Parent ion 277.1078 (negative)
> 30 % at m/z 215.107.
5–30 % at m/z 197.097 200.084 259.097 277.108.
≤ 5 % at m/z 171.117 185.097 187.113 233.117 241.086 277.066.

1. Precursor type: [M-H]-
2. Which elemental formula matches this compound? C15H18O5
3. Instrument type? Orbitrap ID-X
4. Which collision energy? 20% (normalized)
